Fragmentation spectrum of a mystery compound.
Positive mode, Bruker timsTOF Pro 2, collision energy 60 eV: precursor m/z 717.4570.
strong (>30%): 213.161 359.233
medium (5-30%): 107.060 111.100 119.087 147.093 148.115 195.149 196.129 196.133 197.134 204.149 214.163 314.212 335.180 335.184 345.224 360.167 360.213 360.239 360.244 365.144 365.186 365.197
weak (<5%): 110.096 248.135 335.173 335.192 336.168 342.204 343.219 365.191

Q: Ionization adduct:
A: [2M+H]+
Q: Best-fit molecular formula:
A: C21H30N2O3
Q: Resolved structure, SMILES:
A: CCc1ccccc1CC(=O)N1CCC(CC2OCCC2C(N)=O)CC1
Q: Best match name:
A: (2R,3R)-2-({1-[2-(2-ethylphenyl)acetyl]piperidin-4-yl}methyl)oxolane-3-carboxamide
